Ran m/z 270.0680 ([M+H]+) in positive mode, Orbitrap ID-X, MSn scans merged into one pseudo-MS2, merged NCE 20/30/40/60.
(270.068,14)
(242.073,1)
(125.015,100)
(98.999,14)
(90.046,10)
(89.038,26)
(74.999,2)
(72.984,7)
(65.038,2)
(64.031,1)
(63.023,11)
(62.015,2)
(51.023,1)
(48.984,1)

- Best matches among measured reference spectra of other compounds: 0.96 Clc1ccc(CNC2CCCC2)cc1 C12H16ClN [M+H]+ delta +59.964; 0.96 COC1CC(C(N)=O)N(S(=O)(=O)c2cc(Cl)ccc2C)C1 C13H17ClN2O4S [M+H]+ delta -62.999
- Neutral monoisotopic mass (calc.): 269.0607
- Formula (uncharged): C16H12ClNO
- What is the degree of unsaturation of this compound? 11
- Molecule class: Organoheterocyclic compounds > Indoles and derivatives > N-alkylindoles
- What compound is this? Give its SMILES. O=Cc1cn(Cc2ccc(Cl)cc2)c2ccccc12
- Proposed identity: Oncrasin-1
